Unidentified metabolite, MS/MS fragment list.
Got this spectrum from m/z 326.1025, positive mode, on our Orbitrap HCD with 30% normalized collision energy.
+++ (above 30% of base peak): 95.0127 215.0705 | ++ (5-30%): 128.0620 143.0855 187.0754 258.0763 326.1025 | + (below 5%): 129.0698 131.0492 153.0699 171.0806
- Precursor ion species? [M+H]+
- Which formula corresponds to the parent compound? C18H15NO5
- Annotated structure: O=C(NCCc1ccc(OC(=O)c2ccco2)cc1)c1ccco1
